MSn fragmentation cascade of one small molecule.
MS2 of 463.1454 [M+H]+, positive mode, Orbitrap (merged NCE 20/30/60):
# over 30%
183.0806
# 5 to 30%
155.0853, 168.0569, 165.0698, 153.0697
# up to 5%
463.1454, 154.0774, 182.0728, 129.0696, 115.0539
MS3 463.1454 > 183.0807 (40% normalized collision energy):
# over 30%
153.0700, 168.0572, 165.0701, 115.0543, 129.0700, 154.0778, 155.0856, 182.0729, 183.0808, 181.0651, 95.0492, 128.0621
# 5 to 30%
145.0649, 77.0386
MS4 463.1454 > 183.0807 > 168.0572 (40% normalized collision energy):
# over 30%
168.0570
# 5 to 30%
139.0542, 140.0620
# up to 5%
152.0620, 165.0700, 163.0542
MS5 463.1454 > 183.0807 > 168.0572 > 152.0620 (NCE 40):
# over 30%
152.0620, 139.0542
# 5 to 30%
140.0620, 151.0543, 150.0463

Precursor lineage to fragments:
C21H21F6N2O3+ -(C8H10F6N2O2)-> C13H11O+ -(CH3)-> C12H8O+ -(O)-> C12H8+
formula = C21H20F6N2O3
smiles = O=C(OC(C(F)(F)F)C(F)(F)F)N1CCN(Cc2cccc(Oc3ccccc3)c2)CC1
